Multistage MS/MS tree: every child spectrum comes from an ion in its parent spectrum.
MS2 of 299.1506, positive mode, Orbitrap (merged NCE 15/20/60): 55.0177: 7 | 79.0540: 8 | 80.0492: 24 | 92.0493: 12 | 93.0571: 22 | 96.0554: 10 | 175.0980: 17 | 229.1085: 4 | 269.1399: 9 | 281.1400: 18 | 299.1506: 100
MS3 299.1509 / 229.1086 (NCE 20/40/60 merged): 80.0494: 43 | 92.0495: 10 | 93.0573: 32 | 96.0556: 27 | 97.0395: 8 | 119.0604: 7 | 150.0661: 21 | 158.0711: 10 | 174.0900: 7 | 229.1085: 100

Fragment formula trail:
C16H19N4O2+, minus C4H6O gives C12H13N4O+
- Which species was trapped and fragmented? [M+H]+
- State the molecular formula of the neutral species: C16H18N4O2
- Putative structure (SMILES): C1CC2(CO1)CC2C(=O)Nc1cnn(Cc2ccncc2)c1
